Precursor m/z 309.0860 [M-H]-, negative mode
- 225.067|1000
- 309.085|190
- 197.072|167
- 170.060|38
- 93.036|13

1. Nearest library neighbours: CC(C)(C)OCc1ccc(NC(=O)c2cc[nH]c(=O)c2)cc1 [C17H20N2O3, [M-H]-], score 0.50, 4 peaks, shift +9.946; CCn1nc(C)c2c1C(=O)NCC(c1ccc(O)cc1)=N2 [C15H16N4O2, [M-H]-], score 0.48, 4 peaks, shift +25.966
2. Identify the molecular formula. C15H13F3N2O2
3. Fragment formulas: 225.067 C13H9N2O2-; 197.072 C12H9N2O-; 170.060 C11H8NO-
4. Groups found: amide, benzene ring, pyridine, trifluoromethyl
5. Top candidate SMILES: O=C(CC(F)(F)F)NCc1ccc(Oc2ccccc2)nc1
6. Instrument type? Bruker timsTOF Pro 2
7. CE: 20 eV
8. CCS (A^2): 174.0
